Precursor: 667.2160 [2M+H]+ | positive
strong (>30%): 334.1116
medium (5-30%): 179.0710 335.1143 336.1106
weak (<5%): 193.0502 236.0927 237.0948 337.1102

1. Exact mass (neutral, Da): 333.1035
2. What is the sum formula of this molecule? C17H19NO4S
3. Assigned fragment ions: 334.1116 C17H20NO4S+; 236.0927 C12H14NO4+; 193.0502 C10H9O4+; 179.0710 C10H11O3+
4. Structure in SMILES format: COc1cc(C(=O)N(C)Cc2sccc2C)cc2c1OCCO2
5. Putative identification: 8-methoxy-N-methyl-N-[(3-methylthiophen-2-yl)methyl]-2,3-dihydro-1,4-benzodioxine-6-carboxamide
6. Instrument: Bruker timsTOF Pro 2
7. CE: 20 eV
8. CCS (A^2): 248.3
